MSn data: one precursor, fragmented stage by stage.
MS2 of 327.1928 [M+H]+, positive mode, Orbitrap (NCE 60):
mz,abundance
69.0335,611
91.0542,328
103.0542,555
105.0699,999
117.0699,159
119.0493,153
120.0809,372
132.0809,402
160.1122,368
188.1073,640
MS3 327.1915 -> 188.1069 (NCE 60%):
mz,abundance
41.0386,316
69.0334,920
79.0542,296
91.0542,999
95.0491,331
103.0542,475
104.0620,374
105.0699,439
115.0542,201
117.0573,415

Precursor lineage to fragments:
C17H23N6O+ -(C5H9N5)-> C12H14NO+
So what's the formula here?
C17H22N6O
Identify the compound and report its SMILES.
CN(c1nnnn1Cc1ccc(CN2CCCC2=O)cc1)C1CC1
